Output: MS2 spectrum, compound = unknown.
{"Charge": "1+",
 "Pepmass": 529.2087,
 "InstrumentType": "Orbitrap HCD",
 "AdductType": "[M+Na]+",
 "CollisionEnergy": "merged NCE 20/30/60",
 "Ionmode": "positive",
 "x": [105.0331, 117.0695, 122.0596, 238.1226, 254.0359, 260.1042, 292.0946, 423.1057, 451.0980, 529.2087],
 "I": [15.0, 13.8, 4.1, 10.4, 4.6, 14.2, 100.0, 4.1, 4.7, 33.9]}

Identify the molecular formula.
C32H30N2O4
SMILES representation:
O=C(NC(COC(=O)C(Cc1ccccc1)NC(=O)c1ccccc1)Cc1ccccc1)c1ccccc1
Annotated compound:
Asperphenamate
